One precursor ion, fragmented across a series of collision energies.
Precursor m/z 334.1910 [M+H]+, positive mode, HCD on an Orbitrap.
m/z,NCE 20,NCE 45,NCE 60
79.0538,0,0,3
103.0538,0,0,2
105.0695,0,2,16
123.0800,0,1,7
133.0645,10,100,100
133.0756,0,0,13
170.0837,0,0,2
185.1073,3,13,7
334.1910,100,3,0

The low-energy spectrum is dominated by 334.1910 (C21H24N3O+), the high-energy spectrum by 133.0645 (C9H9O+).
Fragment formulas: 185.1073 C12H13N2+, 133.0756 C8H9N2+, 133.0645 C9H9O+, 105.0695 C8H9+. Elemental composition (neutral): C21H23N3O. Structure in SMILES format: c1ccc2[nH]c(C3CCCN(C(=O)c4ccc(C)c(C)c4)C3)nc2c1.
